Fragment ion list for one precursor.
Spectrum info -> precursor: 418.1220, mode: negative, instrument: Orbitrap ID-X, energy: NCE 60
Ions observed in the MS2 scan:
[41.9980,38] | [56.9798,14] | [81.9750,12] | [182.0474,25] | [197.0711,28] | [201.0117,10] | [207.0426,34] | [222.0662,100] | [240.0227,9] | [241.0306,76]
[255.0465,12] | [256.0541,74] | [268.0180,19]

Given [M-H]-, one obtains M = 418.1220 + 1.0073 = 419.1293 Da.
Q: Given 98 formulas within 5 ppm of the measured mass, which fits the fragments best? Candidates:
C17H22N7O2PS -0.1 ppm, 96%
C18H22ClN7OS -0.6 ppm, 100%
C16H18FN9O2S +1.1 ppm, 96%
C23H21N3O3S -2.6 ppm, 100%
Fragment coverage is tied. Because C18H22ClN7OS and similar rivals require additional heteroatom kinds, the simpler C23H21N3O3S is chosen (-2.6 ppm; RDBE 15).
Diagnostic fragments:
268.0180 C13H6N3O2S-, loss of C10H14O
256.0541 C13H10N3OS-, loss of C10H10O2
240.0227 C12H6N3OS-, loss of C11H14O2
222.0662 C13H8N3O-, loss of C10H12O2S
201.0117 C10H5N2OS-, loss of C13H15NO2
182.0474 C11H6N2O-, loss of C12H14NO2S
41.9980 CNO-, loss of C22H20N2O2S; cyanate
Give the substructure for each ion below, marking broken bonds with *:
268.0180 *C(=O)Nc1ccc2c(c1)Sc1ncccc1C(=O)N2*
256.0541 *Nc1ccc2c(c1)Sc1ncccc1C(=O)N2C
240.0227 *Nc1ccc2c(c1)Sc1ncccc1C(=O)N2*
Compound: c1cc2c(cc1NC(=O)CCc1cccc(OC)c1)Sc1ncccc1C(=O)N2C; Formula: C23H21N3O3S
